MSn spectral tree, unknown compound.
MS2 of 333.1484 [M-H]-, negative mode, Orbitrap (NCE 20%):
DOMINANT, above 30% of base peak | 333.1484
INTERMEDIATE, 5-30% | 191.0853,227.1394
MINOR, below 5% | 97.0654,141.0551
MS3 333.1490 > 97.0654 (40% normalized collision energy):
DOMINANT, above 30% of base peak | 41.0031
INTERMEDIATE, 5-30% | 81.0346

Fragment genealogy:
C14H25N2O5S- -(C8H16N2O4S)-> C6H9O-
Molecular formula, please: C14H26N2O5S
Structure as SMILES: C(=O)(O)CC(C)(C)CC(=O)N1CCN(S(=O)(=O)CCC)CC1
